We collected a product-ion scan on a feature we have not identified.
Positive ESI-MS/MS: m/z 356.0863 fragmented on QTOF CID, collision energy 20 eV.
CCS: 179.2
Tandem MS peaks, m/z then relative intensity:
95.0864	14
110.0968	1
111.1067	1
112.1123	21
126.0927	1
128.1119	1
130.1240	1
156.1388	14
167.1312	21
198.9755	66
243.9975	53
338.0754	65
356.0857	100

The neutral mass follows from [M+H]+ as 356.0863 - 1.0073 = 355.0790 Da.
Allowing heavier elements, C16H22BrNO3 fits at +2.0 ppm (RDBE 6).
With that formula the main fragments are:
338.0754 C16H21BrNO2+, loss of water (H2O)
243.9975 C9H11BrNO2+, loss of C7H12O
198.9755 C8H8BrO+, loss of C8H15NO2
167.1312 C10H17NO+, loss of C6H6BrO2
156.1388 C9H18NO+, loss of C7H5BrO2
112.1123 C7H14N+, loss of C9H9BrO3
95.0864 C7H11+, loss of C9H12BrNO3
Substructures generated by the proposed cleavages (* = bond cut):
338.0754 *CC1CCCCC1NC(=O)C(C)Oc1ccc(Br)cc1
243.9975 *NC(=O)C(C)Oc1ccc(Br)cc1
198.9755 *C(C)Oc1ccc(Br)cc1
167.1312 *CC1CCCCC1NC(=O)C(*)C
The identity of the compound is CC(Oc1ccc(Br)cc1)C(=O)NC1CCCCC1CO, formula C16H22BrNO3.
